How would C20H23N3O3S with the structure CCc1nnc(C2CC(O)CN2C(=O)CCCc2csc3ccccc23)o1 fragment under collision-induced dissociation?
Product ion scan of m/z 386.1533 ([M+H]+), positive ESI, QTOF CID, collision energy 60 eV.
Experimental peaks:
203.053 8 C12H11OS+
185.043 23 C12H9S+
184.035 13 C12H8S+
175.058 15 C11H11S+
161.043 11 C10H9S+
147.027 100 C9H7S+
142.078 10
134.019 9 C8H6S+
128.062 6
99.056 12 C4H7N2O+
86.061 47 C4H8NO+
68.051 19 C4H6N+
Collision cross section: 180.8
